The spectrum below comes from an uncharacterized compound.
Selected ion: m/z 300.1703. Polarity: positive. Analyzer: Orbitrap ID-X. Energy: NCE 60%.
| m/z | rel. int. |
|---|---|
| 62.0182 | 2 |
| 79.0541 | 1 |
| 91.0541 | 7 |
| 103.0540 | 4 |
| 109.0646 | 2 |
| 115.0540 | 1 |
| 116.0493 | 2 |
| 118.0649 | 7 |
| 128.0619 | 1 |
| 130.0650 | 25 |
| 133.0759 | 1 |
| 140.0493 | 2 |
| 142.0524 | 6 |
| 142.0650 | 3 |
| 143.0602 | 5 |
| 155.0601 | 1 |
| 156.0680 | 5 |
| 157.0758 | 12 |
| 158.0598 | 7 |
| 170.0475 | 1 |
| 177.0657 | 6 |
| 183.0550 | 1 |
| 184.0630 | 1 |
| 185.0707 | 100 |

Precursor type [M+H]+; M(neutral) = 300.1703 - 1.0073 = 299.1630 Da.
Within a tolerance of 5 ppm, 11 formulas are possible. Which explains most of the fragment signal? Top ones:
C17H21N3O2 -1.2 ppm, 99%
C8H23FN7O2P -1.6 ppm, 79%
C12H22ClN7 +1.7 ppm, 60%
C10H18FN9O +4.0 ppm, 81%
Second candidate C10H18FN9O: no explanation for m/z 177.0657. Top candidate C17H21N3O2: C9H9N2O2+.
Fragment-based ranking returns C17H21N3O2; error = -1.2 ppm, RDBE = 9.
Sub-formulas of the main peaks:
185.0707 C11H9N2O+, loss of C6H13NO
177.0657 C9H9N2O2+, loss of C8H13N
157.0758 C10H9N2+, loss of C7H13NO2
156.0680 C10H8N2+, loss of C7H14NO2
143.0602 C9H7N2+, loss of C8H15NO2
142.0524 C9H6N2+, loss of C8H16NO2
91.0541 C7H7+, loss of C10H15N3O2
Which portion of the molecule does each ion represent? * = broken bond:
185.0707 *C(=O)c1cnn(-c2ccccc2C)c1
157.0758 *c1cnn(-c2ccccc2C)c1
156.0680 *c1cnn(-c2ccccc2C)c1
143.0602 *c1cnn(-c2ccccc2*)c1
Structure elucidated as n1cc(C(=O)NCC2CCCOC2)cn1-c1ccccc1C; its formula is C17H21N3O2.
